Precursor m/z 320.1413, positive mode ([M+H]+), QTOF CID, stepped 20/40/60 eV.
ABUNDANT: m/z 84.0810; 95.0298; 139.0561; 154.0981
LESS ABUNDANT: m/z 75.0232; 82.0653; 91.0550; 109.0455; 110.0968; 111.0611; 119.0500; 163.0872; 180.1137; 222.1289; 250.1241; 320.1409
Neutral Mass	319.1332
Candidate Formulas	C18H22ClNO2 (+0.4 ppm), C16H18FN3O3 (+2.5 ppm), C13H25ClF3NS (-2.5 ppm), C12H22F4NO2P (+5.0 ppm), C11H19ClFN7O (+5.2 ppm); 44 CHNOPSFCl formulas within 10 ppm
Formula	C16H18FN3O3
Diagnostic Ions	109.0455 = fluorobenzyl; 84.0810 = tetrahydropyridinium (piperidine type)
Smiles	CC(Oc1cccc(F)c1)C(=O)N1CCCCC1c1ncon1
